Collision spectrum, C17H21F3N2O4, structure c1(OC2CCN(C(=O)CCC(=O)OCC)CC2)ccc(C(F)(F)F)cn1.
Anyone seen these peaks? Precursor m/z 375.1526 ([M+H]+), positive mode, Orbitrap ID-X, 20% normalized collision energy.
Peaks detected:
strong (>30%): 166.0862 [C9H12NO2+]
medium (5-30%): 84.0807 [C5H10N+] 129.0545 [C6H9O3+] 212.1283 [C11H18NO3+] 329.1107 [C15H16F3N2O3+] 375.1516 [C17H22F3N2O4+]
weak (<5%): 164.0320 [C6H5F3NO+]
